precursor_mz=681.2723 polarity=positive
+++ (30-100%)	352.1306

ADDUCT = [2M+Na]+
FORMULA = C14H23N3O4S
INSTRUMENT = Bruker timsTOF Pro 2
COLLISION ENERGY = 40 eV
CCS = 250.8
